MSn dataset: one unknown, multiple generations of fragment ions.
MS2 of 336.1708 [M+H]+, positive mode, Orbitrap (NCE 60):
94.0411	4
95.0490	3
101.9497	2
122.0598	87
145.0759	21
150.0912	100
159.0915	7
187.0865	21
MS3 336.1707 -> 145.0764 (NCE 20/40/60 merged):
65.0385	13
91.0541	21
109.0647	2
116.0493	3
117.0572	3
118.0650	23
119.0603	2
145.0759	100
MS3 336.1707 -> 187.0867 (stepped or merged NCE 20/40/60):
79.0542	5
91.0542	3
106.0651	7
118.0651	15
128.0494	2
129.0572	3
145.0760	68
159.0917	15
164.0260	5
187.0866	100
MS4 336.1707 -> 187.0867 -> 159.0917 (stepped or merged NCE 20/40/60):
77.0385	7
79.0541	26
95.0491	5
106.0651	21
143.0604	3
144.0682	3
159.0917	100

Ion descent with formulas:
C20H22N3O2+ -(C11H13NO2)-> C9H9N2+
C20H22N3O2+ -(C9H11NO)-> C11H11N2O+ -(CO)-> C10H11N2+
formula: C20H21N3O2
smiles: CCOc1ccc(N2CC(c3nc4ccc(C)cc4[nH]3)CC2=O)cc1
